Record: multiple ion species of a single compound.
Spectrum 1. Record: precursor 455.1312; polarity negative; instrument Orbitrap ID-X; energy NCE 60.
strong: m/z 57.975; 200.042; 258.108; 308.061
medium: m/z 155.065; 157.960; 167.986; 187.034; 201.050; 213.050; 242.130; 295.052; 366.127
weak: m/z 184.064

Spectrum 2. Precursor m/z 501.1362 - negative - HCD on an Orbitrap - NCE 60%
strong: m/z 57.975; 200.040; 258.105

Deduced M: 456.1385 from 455.1312 as [M-H]-, 456.1380 from 501.1362 as [M+HCOO]-.
What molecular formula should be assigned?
C23H25ClN4O2S
Give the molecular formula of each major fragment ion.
from the [M-H]- precursor, 258.108 C14H16N3S-, 200.042 C11H8N2S-, 167.986 C7H3ClNO2-, 155.065 C7H11N2S-, 57.975 CNS-
Resolved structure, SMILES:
COc1ccc(NC(=O)CSC2=NC3(CCN(C)CC3)N=C2c2ccccc2)cc1Cl
